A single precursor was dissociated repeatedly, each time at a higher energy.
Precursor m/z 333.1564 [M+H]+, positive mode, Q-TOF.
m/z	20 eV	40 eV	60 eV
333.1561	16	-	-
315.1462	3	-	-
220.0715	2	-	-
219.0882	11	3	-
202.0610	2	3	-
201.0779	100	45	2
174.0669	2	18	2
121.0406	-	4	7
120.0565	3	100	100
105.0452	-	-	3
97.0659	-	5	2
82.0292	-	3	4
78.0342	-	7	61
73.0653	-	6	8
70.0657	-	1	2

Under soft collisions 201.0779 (C10H9N4O+) leads; under hard collisions 120.0565 (C6H6N3+) leads.
Assigned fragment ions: 219.0882 C10H11N4O2+, 201.0779 C10H9N4O+, 174.0669 C9H8N3O+, 120.0565 C6H6N3+, 78.0342 C5H4N+. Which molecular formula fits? C16H20N4O4. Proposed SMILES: CCC(C)(CC(=O)O)NC(=O)CCc1nc(-c2ccccn2)no1.
